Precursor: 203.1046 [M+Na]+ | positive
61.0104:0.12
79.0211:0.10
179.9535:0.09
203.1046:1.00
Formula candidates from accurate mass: C11H16O2 (+1.9 ppm), C8H17FO3 (-4.4 ppm). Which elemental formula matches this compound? C11H16O2. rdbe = 4. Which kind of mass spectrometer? Orbitrap ID-X. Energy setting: NCE 20/30/60 merged.
